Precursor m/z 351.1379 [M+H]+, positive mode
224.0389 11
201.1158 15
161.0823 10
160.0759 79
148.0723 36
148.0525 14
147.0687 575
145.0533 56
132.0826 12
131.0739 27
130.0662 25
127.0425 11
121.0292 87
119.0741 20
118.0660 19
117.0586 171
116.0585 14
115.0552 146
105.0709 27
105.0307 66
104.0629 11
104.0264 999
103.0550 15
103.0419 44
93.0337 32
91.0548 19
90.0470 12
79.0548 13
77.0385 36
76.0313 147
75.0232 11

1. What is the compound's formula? C17H22N2O4S
2. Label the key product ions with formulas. 160.0759 C10H10NO+; 147.0687 C9H9NO+; 145.0533 C9H7NO+; 121.0292 C7H5O2+; 117.0586 C8H7N+; 104.0264 C7H4O+; 103.0419 C7H5N+; 76.0313 C6H4+
3. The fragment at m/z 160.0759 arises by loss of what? C7H13NO3S
4. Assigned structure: O=C(c1ccc(S(=O)(=O)NC2CC2)cc1)N1CCOCC1C1CC1
5. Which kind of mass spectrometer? Bruker timsTOF Pro 2
6. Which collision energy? 60 eV
7. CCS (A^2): 186.8
